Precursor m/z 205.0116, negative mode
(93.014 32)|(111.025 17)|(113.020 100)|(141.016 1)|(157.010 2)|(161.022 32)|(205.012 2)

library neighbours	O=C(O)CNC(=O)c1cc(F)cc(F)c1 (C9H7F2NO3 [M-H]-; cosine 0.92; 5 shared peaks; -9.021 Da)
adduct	[M-H]-
candidate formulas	C5H10Cl2F2N2 (-0.2 ppm), C6H2N6O3 (+0.2 ppm), C14H6S (-0.7 ppm), C8H5F3O3 (-1.0 ppm), C11H4F2O2 (+4.6 ppm); 6 CHNOPSFCl formulas within 5 ppm
formula	C8H5F3O3
fragments	161.022 C7H4F3O-, 113.020 C6H3F2-, 93.014 C6H2F-
name	3-(difluoromethoxy)-5-fluorobenzoic acid
smiles	O=C(O)c1cc(F)cc(OC(F)F)c1
instrument	Orbitrap ID-X
collision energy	NCE 30
